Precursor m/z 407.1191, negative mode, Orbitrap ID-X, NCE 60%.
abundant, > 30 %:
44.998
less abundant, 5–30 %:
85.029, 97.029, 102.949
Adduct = [M+HCOO]-
Neutral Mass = 362.1213
Formula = C15H22O10
Fragments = 97.029 C5H5O2-; 85.029 C4H5O2-; 44.998 CHO2-
Class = Carbohydrates and carbohydrate conjugates
Np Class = Terpenoids > Monoterpenoids
Smiles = OCC1OC(OC2OC=CC3C(O)C4OC4(CO)C23)C(O)C(O)C1O
Name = Catalpol
Reported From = Rehmannia glutinosa, Argylia radiata and 126 more
